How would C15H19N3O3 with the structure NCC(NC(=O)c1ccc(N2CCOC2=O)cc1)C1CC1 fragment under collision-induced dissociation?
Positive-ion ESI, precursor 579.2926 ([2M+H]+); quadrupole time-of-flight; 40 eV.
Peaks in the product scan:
	190.049, 150
	190.053, 167
	273.122, 999
